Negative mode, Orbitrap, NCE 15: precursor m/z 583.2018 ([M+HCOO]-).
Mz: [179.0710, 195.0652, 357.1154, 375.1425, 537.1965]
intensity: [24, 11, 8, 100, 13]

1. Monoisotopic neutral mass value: 538.2050
2. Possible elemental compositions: C14H33F6N8O3PS (-0.4 ppm), C23H37ClF5O4P (-0.4 ppm), C26H34O12 (-2.7 ppm), C24H41ClFN2O2PS2 (+3.0 ppm); 235 CHNOPSFCl formulas within 5 ppm
3. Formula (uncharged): C26H34O12
